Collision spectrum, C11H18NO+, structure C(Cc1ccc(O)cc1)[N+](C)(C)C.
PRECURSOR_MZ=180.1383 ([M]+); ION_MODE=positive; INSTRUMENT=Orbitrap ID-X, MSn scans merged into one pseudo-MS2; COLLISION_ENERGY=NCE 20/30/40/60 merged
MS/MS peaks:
51.0229:203 | 77.0384:329 | 91.0540:248 | 93.0696:248 | 95.0489:303 | 103.0540:263 | 121.0645:999 | 180.1383:355
